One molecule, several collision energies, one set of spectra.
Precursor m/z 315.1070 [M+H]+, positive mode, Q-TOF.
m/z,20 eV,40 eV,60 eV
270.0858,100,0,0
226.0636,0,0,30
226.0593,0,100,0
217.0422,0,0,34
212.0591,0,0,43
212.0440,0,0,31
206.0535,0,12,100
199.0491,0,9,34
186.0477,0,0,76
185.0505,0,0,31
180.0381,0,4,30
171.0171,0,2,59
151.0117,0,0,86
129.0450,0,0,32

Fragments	270.0858 C12H11F3N3O+; 226.0593 C10H7F3N3+; 212.0440 C9H5F3N3+; 199.0491 C11H7N2O2+; 171.0171 C7H2F3N2+; 129.0450 C8H5N2+
Formula	C13H13F3N4O2
Smiles	CC1OCCN(c2nc(C(F)(F)F)ccc2C#N)C1C(N)=O
